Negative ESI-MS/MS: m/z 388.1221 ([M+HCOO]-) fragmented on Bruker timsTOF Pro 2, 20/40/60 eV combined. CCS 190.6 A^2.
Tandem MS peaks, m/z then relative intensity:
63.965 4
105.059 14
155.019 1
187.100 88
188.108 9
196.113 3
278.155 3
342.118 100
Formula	C19H21NO3S
Smiles	C1C(C)C1C(=O)Nc1cccc(CS(=O)(=O)Cc2ccccc2)c1
